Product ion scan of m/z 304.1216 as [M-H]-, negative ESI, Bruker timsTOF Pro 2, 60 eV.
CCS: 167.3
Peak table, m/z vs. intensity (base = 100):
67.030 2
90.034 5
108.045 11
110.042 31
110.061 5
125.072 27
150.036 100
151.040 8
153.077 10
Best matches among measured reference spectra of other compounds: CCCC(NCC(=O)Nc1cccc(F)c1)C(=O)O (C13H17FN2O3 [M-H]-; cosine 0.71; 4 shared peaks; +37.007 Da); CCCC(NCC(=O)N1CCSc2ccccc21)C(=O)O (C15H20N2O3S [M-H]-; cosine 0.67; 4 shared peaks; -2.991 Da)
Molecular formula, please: C14H16FN5O2
Major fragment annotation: 153.077 C6H9N4O-, 150.036 C8H5FNO-, 110.042 C6H5FN-
Best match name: N-(3-fluorophenyl)-2-[5-(oxan-4-yl)-1H-1,2,3,4-tetrazol-1-yl]acetamide
Annotated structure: O=C(Cn1nnnc1C1CCOCC1)Nc1cccc(F)c1
